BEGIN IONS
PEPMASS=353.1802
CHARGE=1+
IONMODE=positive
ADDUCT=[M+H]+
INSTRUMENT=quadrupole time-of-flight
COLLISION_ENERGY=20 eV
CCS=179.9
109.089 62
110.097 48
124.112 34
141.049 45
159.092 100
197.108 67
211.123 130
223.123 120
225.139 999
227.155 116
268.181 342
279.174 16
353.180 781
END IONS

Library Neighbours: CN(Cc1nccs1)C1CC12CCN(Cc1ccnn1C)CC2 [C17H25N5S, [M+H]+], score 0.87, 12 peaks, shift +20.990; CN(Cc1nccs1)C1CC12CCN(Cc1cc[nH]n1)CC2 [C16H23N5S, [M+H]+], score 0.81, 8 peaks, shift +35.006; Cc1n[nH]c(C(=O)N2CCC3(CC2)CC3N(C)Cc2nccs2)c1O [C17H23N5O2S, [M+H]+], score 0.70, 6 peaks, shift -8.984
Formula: C20H24N4S
Fragments: 268.181 C17H22N3+; 227.155 C15H19N2+; 225.139 C15H17N2+; 223.123 C15H15N2+; 211.123 C14H15N2+
Smiles: CN(Cc1nccs1)C1CC12CCN(Cc1cccc(C#N)c1)CC2
